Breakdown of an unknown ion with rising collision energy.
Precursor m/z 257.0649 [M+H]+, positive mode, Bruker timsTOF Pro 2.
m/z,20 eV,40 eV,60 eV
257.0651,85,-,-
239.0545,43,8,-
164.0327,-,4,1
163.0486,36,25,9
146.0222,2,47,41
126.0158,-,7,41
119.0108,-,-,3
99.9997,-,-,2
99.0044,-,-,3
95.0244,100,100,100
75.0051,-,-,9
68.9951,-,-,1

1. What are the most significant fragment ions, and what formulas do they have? 239.0545 C10H6F3N4+, 163.0486 C6H6F3N2+, 146.0222 C6H3F3N+, 95.0244 C4H3N2O+
2. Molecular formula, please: C10H7F3N4O
3. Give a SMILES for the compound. O=C(Nc1cc(C(F)(F)F)ccn1)c1cc[nH]n1
4. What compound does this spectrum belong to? N-[4-(trifluoromethyl)pyridin-2-yl]-1H-pyrazole-3-carboxamide
